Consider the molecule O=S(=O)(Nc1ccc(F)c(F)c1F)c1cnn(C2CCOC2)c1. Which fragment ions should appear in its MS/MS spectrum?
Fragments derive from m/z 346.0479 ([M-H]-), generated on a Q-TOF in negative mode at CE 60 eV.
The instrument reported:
abundant [> 30 %]: 105.0021,124.0068,125.0084
less abundant [5–30 %]: 74.0039 [C5N-],107.0614 [C6H7N2-],111.0050 [C6HF2-],144.0126,146.0219 [C6H3F3N-],227.9804
low abundance [≤ 5 %]: 67.0306 [C3H3N2-],108.0325 [C5H4N2O-],129.9845 [C3H2N2O2S-],131.0120 [C6H2F3-],137.0720 [C7H9N2O-],141.0037,153.0270,164.0193,171.0235 [C6H7N2O2S-],191.0302,195.0177
